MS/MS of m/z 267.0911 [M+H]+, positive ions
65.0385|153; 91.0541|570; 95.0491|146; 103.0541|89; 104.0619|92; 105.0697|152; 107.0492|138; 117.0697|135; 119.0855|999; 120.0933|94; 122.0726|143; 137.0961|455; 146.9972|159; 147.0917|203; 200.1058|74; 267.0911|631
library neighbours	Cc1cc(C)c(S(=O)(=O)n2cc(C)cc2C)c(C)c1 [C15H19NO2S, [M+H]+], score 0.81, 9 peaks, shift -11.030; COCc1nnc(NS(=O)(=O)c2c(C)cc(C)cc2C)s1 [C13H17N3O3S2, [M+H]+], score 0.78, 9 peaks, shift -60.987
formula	C11H14N4O2S
smiles	Cc1cc(C)c(S(=O)(=O)Nc2ncn[nH]2)c(C)c1
instrument	Orbitrap ID-X, MSn scans merged into one pseudo-MS2
collision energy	stepped or merged NCE 20/30/40/60
